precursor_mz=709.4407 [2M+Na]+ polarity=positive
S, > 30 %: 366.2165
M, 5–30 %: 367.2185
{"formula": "C20H29N3O2", "instrument": "Bruker timsTOF Pro 2", "collision_energy": "40 eV", "ccs": "272.1"}
